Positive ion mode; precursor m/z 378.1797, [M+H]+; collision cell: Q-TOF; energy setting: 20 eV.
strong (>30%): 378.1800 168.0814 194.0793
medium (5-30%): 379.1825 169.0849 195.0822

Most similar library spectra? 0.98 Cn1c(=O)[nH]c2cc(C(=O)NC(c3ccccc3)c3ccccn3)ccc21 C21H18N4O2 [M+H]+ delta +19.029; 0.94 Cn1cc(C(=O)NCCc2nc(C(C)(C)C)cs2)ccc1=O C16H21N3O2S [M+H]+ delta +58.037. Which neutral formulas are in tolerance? C15H20FN9O2 (+0.1 ppm), C11H25F2N5O7 (+0.6 ppm), C13H29ClFN3O6 (-1.2 ppm), C20H22F3N3O (+2.5 ppm), C16H29Cl2N5O (-6.6 ppm); 70 CHNOPSFCl formulas within 10 ppm. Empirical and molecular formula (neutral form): C20H22F3N3O. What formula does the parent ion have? C20H23F3N3O+. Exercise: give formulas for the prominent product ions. 194.0793 C8H11F3NO+. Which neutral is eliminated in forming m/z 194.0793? C12H12N2. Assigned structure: O=C(NC(c1ccccc1)c1ccccn1)C1CCN(CC(F)(F)F)CC1.
